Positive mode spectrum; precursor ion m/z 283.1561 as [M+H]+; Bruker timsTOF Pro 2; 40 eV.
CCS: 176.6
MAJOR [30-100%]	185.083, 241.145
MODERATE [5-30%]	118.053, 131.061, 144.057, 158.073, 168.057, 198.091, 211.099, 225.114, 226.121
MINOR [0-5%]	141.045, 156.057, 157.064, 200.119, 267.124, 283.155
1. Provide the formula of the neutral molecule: C16H18N4O
2. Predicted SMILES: CC(=O)Nc1cc(C(C)(C)C)nn1-c1ccc(C#N)cc1
